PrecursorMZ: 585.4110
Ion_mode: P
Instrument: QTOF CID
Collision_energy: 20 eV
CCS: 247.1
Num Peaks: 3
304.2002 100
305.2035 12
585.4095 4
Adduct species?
[2M+Na]+
What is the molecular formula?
C15H27N3O2
Which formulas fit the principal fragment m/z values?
304.2002 C15H27N3NaO2+
